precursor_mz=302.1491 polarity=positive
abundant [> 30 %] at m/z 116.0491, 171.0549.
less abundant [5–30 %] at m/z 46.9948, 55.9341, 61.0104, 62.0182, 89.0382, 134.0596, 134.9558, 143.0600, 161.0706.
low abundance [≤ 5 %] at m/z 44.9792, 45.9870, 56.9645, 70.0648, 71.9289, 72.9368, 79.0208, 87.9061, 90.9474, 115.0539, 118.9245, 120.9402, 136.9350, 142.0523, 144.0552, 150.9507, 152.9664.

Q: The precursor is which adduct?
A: [M+H]+
Q: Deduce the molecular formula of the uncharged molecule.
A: C16H19N3O3
Q: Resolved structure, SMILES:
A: c1n[nH]cc1-c1ccc(C(=O)N2CC(CO)OCC2C)cc1
Q: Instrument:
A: Orbitrap ID-X
Q: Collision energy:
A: NCE 60
